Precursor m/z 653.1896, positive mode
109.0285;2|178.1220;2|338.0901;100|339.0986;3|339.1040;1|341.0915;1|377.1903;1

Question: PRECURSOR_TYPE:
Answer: [2M+Na]+
Question: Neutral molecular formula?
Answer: C14H13F4N3O
Question: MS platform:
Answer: Bruker timsTOF Pro 2
Question: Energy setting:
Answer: 40 eV
Question: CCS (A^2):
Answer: 238.2
